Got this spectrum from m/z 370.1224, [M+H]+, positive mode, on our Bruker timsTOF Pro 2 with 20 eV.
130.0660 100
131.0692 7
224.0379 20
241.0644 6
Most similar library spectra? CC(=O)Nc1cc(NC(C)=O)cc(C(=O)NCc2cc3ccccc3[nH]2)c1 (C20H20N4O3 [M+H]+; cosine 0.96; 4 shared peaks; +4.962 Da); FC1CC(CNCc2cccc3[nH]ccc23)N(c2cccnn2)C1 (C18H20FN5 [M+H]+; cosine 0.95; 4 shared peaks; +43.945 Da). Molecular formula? C19H19N3O3S. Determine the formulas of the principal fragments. 241.0644 C10H13N2O3S+; 224.0379 C10H10NO3S+; 130.0660 C9H8N+. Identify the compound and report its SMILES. O=C(NCc1cc2ccccc2[nH]1)c1ccc(N2CCCS2(=O)=O)cc1.
